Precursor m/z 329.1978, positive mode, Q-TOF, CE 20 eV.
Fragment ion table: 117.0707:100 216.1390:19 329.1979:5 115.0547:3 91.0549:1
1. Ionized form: [M+H]+
2. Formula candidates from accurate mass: C18H24N4O2 (+1.8 ppm), C13H24F4N4O (+5.8 ppm), C13H22F2N8 (-9.2 ppm); 29 CHNOPSFCl formulas within 10 ppm
3. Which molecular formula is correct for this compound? C18H24N4O2
4. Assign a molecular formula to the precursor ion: C18H25N4O2+
5. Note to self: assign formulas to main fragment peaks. 216.1390 C14H18NO+; 117.0707 C9H9+; 115.0547 C9H7+
6. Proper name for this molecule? 4-ethyl-3-[(2S,4S)-4-methoxy-1-(3-phenylprop-2-en-1-yl)pyrrolidin-2-yl]-4,5-dihydro-1H-1,2,4-triazol-5-one
7. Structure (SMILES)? CCn1c(C2CC(OC)CN2CC=Cc2ccccc2)n[nH]c1=O
